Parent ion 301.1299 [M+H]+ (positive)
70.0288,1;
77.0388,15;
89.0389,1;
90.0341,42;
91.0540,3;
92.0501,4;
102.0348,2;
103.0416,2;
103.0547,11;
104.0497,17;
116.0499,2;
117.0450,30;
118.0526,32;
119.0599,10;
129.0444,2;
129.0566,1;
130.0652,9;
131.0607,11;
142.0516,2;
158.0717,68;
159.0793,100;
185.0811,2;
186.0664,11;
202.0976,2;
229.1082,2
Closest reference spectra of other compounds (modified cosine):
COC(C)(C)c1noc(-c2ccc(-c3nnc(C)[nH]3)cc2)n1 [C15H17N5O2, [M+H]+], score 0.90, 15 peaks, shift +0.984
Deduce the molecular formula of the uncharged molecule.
C15H16N4O3
What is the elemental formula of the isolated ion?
C15H17N4O3+
Main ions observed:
186.0664 C10H8N3O+; 159.0793 C11H11O+; 158.0717 C9H8N3+; 130.0652 C9H8N+; 104.0497 C7H6N+; 92.0501 C6H6N+; 90.0341 C6H4N+; 77.0388 C6H5+
Does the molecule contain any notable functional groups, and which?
carboxylic acid, amide, benzene ring
What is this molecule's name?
(1s,3s)-3-[4-(5-methyl-4H-1,2,4-triazol-3-yl)benzamido]cyclobutane-1-carboxylic acid
Top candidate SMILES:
c1cc(-c2nnc(C)[nH]2)ccc1C(=O)NC1CC(C(=O)O)C1
Instrument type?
Bruker timsTOF Pro 2
Collision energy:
60 eV
Collision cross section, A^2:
179.7
